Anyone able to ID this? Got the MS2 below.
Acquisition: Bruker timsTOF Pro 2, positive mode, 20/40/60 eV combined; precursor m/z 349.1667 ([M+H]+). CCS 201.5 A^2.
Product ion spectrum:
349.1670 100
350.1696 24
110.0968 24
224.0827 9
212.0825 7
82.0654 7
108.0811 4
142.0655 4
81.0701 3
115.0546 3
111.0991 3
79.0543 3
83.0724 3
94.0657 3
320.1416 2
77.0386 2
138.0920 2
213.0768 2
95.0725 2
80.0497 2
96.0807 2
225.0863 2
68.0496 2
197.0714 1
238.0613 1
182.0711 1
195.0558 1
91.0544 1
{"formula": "C20H20N4O2", "smiles": "c1ccc(Oc2ccc(-c3noc(C45CCCN(CC4)C5)n3)cn2)cc1", "name": "5-[3-(6-phenoxypyridin-3-yl)-1,2,4-oxadiazol-5-yl]-1-azabicyclo[3.2.1]octane"}
